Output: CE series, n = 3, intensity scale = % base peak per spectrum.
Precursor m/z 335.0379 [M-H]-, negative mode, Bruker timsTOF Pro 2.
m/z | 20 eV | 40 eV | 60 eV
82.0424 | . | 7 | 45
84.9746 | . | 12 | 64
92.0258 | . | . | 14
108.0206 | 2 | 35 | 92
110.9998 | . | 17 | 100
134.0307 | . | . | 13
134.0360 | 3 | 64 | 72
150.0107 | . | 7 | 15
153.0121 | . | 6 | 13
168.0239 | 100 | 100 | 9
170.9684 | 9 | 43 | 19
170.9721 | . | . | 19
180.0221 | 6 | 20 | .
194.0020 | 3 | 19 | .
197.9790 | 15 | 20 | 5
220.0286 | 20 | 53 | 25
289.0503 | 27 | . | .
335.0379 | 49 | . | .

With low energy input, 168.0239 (C6H6N3OS-) is the prominent product ion; with high energy input, 110.9998 (C6H4Cl-) is.
Question: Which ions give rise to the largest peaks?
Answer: 289.0503 C13H10ClN4O2-; 197.9790 C8H5ClNOS-; 194.0020 C9H5ClNO2-; 180.0221 C9H7ClNO-; 168.0239 C6H6N3OS-; 153.0121 C6H5N2OS-; 150.0107 C8H5ClN-; 134.0360 C6H4N3O-
Question: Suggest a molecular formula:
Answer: C14H13ClN4O2S
Question: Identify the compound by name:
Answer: 3-(4-chlorobenzoyl)-N-(1H-pyrazol-4-yl)-1,3-thiazolidine-4-carboxamide
Question: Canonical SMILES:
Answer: O=C(Nc1cn[nH]c1)C1CSCN1C(=O)c1ccc(Cl)cc1
